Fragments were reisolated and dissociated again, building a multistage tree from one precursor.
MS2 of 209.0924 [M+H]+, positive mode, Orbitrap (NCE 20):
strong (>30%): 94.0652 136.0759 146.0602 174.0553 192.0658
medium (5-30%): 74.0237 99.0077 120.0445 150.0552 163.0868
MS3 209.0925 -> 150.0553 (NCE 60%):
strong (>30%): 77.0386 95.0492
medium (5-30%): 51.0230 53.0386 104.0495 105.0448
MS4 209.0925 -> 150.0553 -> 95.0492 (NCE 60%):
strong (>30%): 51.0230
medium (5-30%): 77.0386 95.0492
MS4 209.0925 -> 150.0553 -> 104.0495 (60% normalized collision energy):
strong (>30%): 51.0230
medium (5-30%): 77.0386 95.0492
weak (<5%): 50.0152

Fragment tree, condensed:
C10H13N2O3+ -(C2H5NO)-> C8H8NO2+ -(C2HNO)-> C6H7O+
C10H13N2O3+ -(C2H5NO)-> C8H8NO2+ -(CH2O2)-> C7H6N+
1. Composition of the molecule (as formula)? C10H12N2O3
2. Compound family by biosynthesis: Amino acids and Peptides > Small peptides
3. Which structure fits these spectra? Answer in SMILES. Nc1ccccc1C(=O)CC(N)C(=O)O
